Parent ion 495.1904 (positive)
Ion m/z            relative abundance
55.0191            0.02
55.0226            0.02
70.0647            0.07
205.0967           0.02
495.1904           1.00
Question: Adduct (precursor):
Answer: [M+H]+
Question: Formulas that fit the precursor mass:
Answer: C25H27ClN6O3 (-0.4 ppm), C36H24F2 (-3.0 ppm), C16H35ClN4O9S (+3.6 ppm); 171 CHNOPSFCl formulas within 5 ppm
Question: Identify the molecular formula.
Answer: C25H27ClN6O3
Question: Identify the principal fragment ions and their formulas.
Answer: 70.0647 C4H8N+
Question: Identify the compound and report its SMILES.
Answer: C=CC(=O)Nc1cccc(Oc2nc(Nc3ccc(N4CCN(C)CC4)cc3OC)ncc2Cl)c1
Question: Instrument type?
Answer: Orbitrap ID-X
Question: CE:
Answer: NCE 20
